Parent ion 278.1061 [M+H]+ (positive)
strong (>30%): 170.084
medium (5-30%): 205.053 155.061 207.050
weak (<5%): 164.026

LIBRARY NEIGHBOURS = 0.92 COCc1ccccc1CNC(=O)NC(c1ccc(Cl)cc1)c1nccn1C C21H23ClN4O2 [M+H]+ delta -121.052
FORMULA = C14H16ClN3O
SMILES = CCC(=O)NC(c1ccc(Cl)cc1)c1nccn1C
NAME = N-[(4-chlorophenyl)(1-methyl-1H-imidazol-2-yl)methyl]propanamide
INSTRUMENT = Bruker timsTOF Pro 2
COLLISION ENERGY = 40 eV
CCS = 164.1
